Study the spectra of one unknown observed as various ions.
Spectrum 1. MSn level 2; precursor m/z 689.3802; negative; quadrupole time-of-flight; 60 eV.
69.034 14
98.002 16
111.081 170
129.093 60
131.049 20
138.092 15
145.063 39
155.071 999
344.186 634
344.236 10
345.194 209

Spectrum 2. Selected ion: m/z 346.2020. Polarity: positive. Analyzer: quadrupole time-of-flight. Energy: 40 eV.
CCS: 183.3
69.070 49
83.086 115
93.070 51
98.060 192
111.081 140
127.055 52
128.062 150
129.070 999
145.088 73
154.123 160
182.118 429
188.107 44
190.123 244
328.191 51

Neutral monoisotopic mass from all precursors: 345.1937 from 689.3802 as [2M-H]-, 345.1947 from 346.2020 as [M+H]+.
Which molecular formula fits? C20H27NO4. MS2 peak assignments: from the [M+H]+ precursor, 190.123 C12H16NO+, 182.118 C10H16NO2+, 154.123 C9H16NO+, 129.070 C10H9+, 98.060 C5H8NO+. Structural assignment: CC(C)CC(CC(=O)O)C(=O)N1CCOC2(CCc3ccccc32)C1.
